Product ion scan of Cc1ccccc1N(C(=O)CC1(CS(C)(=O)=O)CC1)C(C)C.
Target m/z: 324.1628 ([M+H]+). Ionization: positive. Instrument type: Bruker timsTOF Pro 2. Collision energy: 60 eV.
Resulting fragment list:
strong (>30%): 91.055 [C7H7+] 106.066 [C7H8N+]
medium (5-30%): 77.040 [C6H5+] 79.055 [C6H7+] 93.059 108.082 [C7H10N+] 132.045 [C8H6NO+] 134.061 [C8H8NO+] 134.097 [C9H12N+]
weak (<5%): 81.002 [CH5O2S+] 119.037 144.082 [C10H10N+]
